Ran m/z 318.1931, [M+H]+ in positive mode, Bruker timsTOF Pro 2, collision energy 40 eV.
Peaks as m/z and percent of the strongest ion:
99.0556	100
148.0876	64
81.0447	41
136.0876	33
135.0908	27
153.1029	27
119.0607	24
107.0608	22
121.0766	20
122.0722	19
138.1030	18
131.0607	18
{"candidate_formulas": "C16H23N5O2 (+2.0 ppm), C16H31NOS2 (+3.5 ppm), C10H25F2N5O4 (-5.2 ppm), C14H22F3N5 (+9.8 ppm); 15 CHNOPSFCl formulas within 10 ppm", "formula": "C16H23N5O2", "fragments": "148.0876 C8H10N3+; 99.0556 C4H7N2O+; 81.0447 C4H5N2+", "smiles": "CCc1nnc(CNC2CCOC2c2ccnn2CC2CC2)o1"}
